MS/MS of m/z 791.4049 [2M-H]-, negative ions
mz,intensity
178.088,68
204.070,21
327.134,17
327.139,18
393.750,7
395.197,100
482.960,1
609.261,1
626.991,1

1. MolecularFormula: C23H28N2O4
2. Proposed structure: O=C(NCc1ccccc1OC1CCCC1)N1CCOC(c2cccc(O)c2)C1
3. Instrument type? Bruker timsTOF Pro 2
4. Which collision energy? 20/40/60 eV combined
5. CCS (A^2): 268.9
